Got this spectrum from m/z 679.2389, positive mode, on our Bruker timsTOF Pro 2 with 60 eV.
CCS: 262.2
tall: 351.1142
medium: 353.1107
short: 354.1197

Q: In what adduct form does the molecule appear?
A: [2M+Na]+
Q: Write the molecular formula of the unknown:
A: C18H20N2O2S
